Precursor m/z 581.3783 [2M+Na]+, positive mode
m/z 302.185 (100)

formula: C15H25N3O2
fragments: 302.185 C15H25N3NaO2+
instrument: Bruker timsTOF Pro 2
collision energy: 60 eV
ccs: 237.7
